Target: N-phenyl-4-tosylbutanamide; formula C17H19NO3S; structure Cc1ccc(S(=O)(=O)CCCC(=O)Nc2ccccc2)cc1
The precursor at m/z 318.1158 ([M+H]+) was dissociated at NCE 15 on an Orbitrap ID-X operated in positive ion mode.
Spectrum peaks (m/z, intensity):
s > 30 % at m/z 225.0581,243.0687.
m 5–30 % at m/z 197.0630,318.1155.
w ≤ 5 % at m/z 94.0648.
